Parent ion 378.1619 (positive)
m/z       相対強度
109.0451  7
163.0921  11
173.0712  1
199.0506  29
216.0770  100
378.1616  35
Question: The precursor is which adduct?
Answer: [M+H]+
Question: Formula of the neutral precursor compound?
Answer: C22H20FN3O2
Question: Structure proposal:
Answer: O=C(NC1(Cc2cccc(F)c2)CCC1)c1cccc(Oc2cnccn2)c1
Question: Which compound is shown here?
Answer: N-{1-[(3-fluorophenyl)methyl]cyclobutyl}-3-(pyrazin-2-yloxy)benzamide
Question: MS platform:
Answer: Bruker timsTOF Pro 2
Question: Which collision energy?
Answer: 20 eV
Question: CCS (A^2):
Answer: 190.2
